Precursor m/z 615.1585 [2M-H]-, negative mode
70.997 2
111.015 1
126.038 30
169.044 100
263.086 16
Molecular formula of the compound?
C14H16N2O4S
Which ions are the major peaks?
263.086 C13H15N2O2S-, 169.044 C7H9N2OS-, 126.038 C6H8NS-
Connectivity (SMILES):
CCc1nc(C)c(C(=O)NCc2cc(C)c(C(=O)O)o2)s1
Instrument:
Bruker timsTOF Pro 2
Collision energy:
60 eV
CCS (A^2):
242.8
